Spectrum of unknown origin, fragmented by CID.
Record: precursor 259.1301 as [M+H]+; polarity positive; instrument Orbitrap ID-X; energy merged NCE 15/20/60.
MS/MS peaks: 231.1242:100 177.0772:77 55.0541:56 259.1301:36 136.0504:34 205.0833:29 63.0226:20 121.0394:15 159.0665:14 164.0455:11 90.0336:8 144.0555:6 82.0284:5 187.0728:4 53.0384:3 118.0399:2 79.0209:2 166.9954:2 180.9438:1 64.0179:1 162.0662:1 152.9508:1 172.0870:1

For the [M+H]+ case the neutral comes to 259.1301 - 1.0073 = 258.1228 Da.
Q: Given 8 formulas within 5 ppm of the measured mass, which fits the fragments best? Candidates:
C12H14N6O -0.3 ppm, 96%
C14H17F3O -1.3 ppm, 29%
C12H22N2S2 +1.5 ppm, 53%
C9H15FN6O2 -4.8 ppm, 36%
C11H18N2O5 +4.8 ppm, 22%
Checked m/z 82.0284 again - fits C4H4NO+ under C12H14N6O, nothing fits under C12H22N2S2.
Given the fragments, C12H14N6O is the most plausible formula (-0.3 ppm; RDBE 9).
Interpreting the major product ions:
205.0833 C8H9N6O+, loss of C4H6
187.0728 C8H7N6+, loss of C4H8O
90.0336 C6H4N+, loss of C6H11N5O
82.0284 C4H4NO+, loss of C8H11N5
63.0226 C5H3+, loss of C7H12N6O
55.0541 C4H7+, loss of C8H8N6O
53.0384 C4H5+, loss of C8H10N6O
Fragment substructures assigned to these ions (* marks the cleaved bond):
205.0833 *N(C)C(=O)c1ccc(-c2nn[nH]n2)cn1
55.0541 *C1CCC1
53.0384 *C1CCC1
We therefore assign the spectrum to CN(C(=O)c1ccc(-c2nn[nH]n2)cn1)C1CCC1, a compound of formula C12H14N6O.
